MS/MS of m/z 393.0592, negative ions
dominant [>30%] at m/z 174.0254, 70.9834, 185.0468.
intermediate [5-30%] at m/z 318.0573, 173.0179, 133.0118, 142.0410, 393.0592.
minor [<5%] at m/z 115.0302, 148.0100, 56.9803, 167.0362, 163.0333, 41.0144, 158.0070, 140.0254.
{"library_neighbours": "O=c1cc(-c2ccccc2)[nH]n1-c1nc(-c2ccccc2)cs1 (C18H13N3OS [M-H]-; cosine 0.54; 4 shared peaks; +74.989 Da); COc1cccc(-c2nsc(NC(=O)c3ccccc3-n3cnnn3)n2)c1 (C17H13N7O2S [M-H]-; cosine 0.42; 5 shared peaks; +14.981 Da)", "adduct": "[M-H]-", "neutral_mass": "394.0671", "formula": "C18H14N6OS2", "name": "4-[5-(methylsulfanyl)-1H-tetrazol-1-yl]-N-(4-phenyl-1,3-thiazol-2-yl)benzamide", "smiles": "CSc1nnnn1-c1ccc(C(=O)Nc2nc(-c3ccccc3)cs2)cc1", "instrument": "Orbitrap ID-X, MSn scans merged into one pseudo-MS2", "collision_energy": "stepped or merged NCE 20/30/40/60"}
